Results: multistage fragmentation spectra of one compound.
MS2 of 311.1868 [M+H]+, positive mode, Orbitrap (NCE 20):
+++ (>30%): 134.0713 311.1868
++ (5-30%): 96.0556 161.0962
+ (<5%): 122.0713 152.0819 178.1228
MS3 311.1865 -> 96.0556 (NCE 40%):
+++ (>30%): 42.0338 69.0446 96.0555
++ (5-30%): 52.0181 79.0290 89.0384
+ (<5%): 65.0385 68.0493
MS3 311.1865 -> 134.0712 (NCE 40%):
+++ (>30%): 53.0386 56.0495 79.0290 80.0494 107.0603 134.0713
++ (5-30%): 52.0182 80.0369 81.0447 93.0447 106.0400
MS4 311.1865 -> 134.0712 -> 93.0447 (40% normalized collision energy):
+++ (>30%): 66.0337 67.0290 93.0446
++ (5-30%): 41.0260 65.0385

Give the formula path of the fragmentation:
C18H23N4O+ -(C14H17NO)-> C4H6N3+
C18H23N4O+ -(C11H15NO)-> C7H8N3+ -(C2H3N)-> C5H5N2+
Formula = C18H22N4O
Smiles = CC(C)(C)c1ccc(C(=O)N2CC(Nc3ccncn3)C2)cc1
